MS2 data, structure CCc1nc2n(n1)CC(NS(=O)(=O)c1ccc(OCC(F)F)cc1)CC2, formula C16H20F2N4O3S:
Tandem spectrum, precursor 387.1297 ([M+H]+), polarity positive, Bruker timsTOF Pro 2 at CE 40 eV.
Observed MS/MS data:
No., m/z (Th), Intensity, Ion
1, 95.062, 3, 
2, 109.046, 5, 
3, 111.025, 11, 
4, 111.080, 50, 
5, 124.088, 40, 
6, 136.087, 9, C7H10N3+
7, 138.103, 16, 
8, 148.088, 6, 
9, 150.103, 79, 
10, 151.098, 4, C7H11N4+
11, 157.047, 34, C8H7F2O+
12, 165.114, 11, C8H13N4+
13, 166.122, 13, 
14, 173.042, 36, 
15, 175.057, 6, 
16, 185.053, 37, 
17, 205.013, 7, C8H7F2O2S+
18, 221.008, 71, C8H7F2O3S+
19, 322.110, 3, C14H18N4O3S+
20, 387.130, 100, C16H21F2N4O3S+
CCS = 192.6
